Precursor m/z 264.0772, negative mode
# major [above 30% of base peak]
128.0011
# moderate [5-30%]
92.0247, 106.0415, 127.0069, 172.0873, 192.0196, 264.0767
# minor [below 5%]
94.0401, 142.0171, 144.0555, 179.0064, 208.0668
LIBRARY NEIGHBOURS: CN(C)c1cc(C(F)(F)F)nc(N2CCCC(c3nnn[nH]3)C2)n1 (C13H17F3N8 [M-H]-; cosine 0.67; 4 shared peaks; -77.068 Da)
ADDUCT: [M-H]-
NEUTRAL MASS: 265.0843
CANDIDATE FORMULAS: C10H12ClN7 (+0.8 ppm), C8H8FN9O (+3.4 ppm), C8H16N3O5P (+6.5 ppm), C13H16NO3P (-8.7 ppm), C5H14F3N5O2S (+9.2 ppm); 23 CHNOPSFCl formulas within 10 ppm
FORMULA: C10H12ClN7
PRECURSOR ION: C10H11ClN7-
FRAGMENTS: 144.0555 C8H6N3-; 142.0171 C5H5ClN3-; 128.0011 C4H3ClN3-; 127.0069 C5H4ClN2-; 106.0415 C5H4N3-; 94.0401 C4H4N3-; 92.0247 C4H2N3-
SMILES: Clc1cnc(N2CCCC(c3nnn[nH]3)C2)nc1
INSTRUMENT: Bruker timsTOF Pro 2
COLLISION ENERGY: 40 eV
CCS: 164.9
